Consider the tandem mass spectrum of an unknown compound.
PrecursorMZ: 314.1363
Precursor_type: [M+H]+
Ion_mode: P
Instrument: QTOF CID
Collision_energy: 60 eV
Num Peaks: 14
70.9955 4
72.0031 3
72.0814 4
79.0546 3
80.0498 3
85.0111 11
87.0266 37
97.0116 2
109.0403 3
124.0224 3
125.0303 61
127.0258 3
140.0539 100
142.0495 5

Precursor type [M+H]+; M(neutral) = 314.1363 - 1.0073 = 313.1290 Da.
Formula: C14H23N3OS2, +2.5 ppm, RDBE 5 (one of 37 candidates at 10 ppm).
Breaking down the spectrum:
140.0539 C7H10NS+, loss of C7H14N2OS
125.0303 C6H7NS+, loss of C8H17N2OS
87.0266 C4H7S+, loss of C10H17N3OS
85.0111 C4H5S+, loss of C10H19N3OS
70.9955 C3H3S+, loss of C11H21N3OS
Candidate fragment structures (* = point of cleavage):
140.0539 *C(C)c1ncc(CC)s1
70.9955 *SC(*)(C)C
Annotation: CCc1cnc(C(C)NC(=O)N2CCSC(C)(C)C2)s1, C14H23N3OS2
